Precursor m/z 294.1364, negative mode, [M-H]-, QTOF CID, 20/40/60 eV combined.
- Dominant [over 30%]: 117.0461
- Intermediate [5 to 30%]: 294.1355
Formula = C16H17N5O
Fragments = 117.0461 C7H5N2-
Smiles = O=C(NCC1CCc2nccn2C1)c1cnc2ccccn12
